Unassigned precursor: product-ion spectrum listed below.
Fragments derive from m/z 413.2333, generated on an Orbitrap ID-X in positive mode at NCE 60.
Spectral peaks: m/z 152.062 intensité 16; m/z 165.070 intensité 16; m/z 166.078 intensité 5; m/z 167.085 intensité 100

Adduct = [M+H]+
Precursor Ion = C26H29N4O+
Formula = C26H28N4O
Rdbe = 15
Groups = amide, tertiary amine, benzene ring, piperazine, pyrimidine
Smiles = Cc1cc(C(=O)N2CCN(C(c3ccccc3)c3ccccc3)CC2)nc(C2CC2)n1
